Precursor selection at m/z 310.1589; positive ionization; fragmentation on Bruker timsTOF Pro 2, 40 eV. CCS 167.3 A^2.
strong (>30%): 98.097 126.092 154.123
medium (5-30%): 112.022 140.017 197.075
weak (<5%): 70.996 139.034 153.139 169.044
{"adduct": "[M+H]+", "neutral_mass": "309.1511", "precursor_ion": "C15H24N3O2S+", "fragments": "197.075 C9H13N2OS+, 169.044 C7H9N2OS+, 154.123 C9H16NO+, 140.017 C6H6NOS+, 126.092 C7H12NO+, 112.022 C5H6NS+, 98.097 C6H12N+", "formula": "C15H23N3O2S", "rdbe": "6", "groups": "amide, lactam, thiazole", "smiles": "Cc1nc(CC(=O)NCCCN2CCCCCC2=O)cs1"}
